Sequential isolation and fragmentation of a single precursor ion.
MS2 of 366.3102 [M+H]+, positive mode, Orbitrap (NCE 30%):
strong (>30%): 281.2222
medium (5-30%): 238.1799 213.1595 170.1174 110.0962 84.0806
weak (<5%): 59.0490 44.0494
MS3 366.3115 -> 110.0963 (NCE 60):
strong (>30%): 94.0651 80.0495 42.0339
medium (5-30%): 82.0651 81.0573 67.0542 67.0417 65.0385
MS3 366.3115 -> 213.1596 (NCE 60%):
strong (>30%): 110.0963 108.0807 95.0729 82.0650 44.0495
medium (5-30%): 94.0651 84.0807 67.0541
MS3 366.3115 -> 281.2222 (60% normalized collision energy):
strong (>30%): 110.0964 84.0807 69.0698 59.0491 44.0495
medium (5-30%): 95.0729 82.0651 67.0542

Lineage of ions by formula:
C21H40N3O2+ -(C14H28N2O2)-> C7H12N+
C21H40N3O2+ -(C10H19N)-> C11H21N2O2+
C21H40N3O2+ -(C5H11N)-> C16H29N2O2+
- What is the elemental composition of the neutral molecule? C21H39N3O2
- Report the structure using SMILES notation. C(C)C(OC1CCCC1)C(=O)NCC1(N2CCCCC2)CCN(C)CC1
